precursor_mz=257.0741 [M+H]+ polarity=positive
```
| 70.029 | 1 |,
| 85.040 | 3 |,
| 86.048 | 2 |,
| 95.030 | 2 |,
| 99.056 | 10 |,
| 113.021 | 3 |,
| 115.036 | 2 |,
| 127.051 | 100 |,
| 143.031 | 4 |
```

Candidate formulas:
C12H14FO3P (+1.4 ppm), C11H10F2N2O3 (+3.4 ppm), C11H10F6 (-7.2 ppm), C8H17ClN2O3S (+7.7 ppm), C8H14F2N2O3S (-9.7 ppm); 25 CHNOPSFCl formulas within 10 ppm
Best-fit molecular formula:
C11H10F2N2O3
Q: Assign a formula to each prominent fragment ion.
143.031 C7H5F2O+, 99.056 C4H7N2O+
Sum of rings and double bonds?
7
Annotated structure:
C1CN(C(=O)COc2ccc(F)cc2F)C(=O)N1
Instrument:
Bruker timsTOF Pro 2
Which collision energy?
stepped 20/40/60 eV
Collision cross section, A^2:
151.5
